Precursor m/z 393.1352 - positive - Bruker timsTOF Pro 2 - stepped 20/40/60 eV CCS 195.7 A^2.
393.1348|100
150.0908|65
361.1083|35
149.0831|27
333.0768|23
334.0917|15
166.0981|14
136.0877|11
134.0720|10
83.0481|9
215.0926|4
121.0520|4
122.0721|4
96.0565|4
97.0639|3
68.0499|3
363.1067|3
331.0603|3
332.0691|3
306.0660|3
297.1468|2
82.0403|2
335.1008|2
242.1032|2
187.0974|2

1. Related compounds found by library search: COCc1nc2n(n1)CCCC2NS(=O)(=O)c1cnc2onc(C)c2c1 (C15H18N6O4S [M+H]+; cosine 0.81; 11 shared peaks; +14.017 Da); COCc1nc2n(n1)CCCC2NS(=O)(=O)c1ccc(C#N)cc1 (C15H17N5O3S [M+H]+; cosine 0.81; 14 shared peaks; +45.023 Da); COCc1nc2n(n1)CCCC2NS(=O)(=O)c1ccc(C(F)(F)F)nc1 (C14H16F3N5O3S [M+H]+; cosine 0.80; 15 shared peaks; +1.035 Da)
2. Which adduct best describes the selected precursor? [M+H]+
3. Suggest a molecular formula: C16H20N6O4S
4. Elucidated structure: CCc1noc2ncc(S(=O)(=O)NC3CCCn4nc(COC)nc43)cc12
